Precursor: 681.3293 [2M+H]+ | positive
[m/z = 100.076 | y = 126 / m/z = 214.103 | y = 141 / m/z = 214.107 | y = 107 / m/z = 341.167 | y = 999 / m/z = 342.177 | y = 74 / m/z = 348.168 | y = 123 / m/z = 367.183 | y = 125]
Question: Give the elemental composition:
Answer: C17H22F2N2O3
Question: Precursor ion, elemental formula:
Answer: C34H45F4N4O6+
Question: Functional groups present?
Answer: amide; methoxy; secondary amine; benzene ring; piperidine; pyrrolidine; aryl fluoride
Question: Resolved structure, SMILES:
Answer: COC1CNC(C(=O)N2CCC(Oc3ccc(F)cc3F)CC2)C1
Question: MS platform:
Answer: Bruker timsTOF Pro 2
Question: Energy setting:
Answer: 40 eV
Question: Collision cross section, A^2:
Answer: 253.1
